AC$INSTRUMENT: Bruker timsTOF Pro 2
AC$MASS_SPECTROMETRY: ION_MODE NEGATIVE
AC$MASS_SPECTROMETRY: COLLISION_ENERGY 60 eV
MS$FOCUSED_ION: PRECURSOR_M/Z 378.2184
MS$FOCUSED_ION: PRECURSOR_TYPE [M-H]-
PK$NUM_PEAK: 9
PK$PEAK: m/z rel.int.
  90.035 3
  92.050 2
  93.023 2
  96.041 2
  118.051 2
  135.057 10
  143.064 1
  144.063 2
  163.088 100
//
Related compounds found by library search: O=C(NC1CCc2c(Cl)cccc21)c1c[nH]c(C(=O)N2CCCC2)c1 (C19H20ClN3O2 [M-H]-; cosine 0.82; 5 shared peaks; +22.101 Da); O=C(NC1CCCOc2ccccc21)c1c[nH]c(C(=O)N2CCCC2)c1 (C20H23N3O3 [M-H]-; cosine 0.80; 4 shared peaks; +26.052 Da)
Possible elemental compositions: C23H29N3O2 (-0.8 ppm), C18H30ClN7 (+1.5 ppm), C18H32F3N3S (-3.2 ppm); 33 CHNOPSFCl formulas within 10 ppm
Molecular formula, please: C23H29N3O2
What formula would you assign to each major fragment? 163.088 C9H11N2O-, 135.057 C7H7N2O-
Contained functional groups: amide; benzene ring; pyrrolidine
Assigned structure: CC(C)c1ccc2c(c1)C(NC(=O)c1c[nH]c(C(=O)N3CCCC3)c1)CCC2
Which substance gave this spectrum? N-[(1S)-7-(propan-2-yl)-1,2,3,4-tetrahydronaphthalen-1-yl]-5-(pyrrolidine-1-carbonyl)-1H-pyrrole-3-carboxamide
